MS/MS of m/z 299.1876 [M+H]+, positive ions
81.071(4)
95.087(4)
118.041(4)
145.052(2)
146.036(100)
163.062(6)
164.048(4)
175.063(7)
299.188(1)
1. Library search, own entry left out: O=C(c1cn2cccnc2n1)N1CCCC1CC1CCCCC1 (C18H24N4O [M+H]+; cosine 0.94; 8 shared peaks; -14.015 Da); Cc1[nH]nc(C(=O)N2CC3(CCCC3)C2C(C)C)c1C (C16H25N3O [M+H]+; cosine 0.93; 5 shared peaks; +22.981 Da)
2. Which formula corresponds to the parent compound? C17H22N4O
3. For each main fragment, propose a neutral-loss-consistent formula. 175.063 C8H7N4O+; 163.062 C7H7N4O+; 146.036 C7H4N3O+; 118.041 C6H4N3+; 95.087 C7H11+; 81.071 C6H9+
4. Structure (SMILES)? C1CCCC2C1C(C)CCN2C(=O)c1cn2cccnc2n1
5. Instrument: Bruker timsTOF Pro 2
6. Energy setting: 40 eV
7. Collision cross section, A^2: 173.0
